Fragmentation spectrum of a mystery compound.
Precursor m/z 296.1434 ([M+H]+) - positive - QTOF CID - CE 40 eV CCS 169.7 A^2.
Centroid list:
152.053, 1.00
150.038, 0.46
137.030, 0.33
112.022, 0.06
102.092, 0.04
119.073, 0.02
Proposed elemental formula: C14H21N3O2S. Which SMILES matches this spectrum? Cc1cnc(C(NC(=O)N2CCOCC2C)C2CC2)s1.
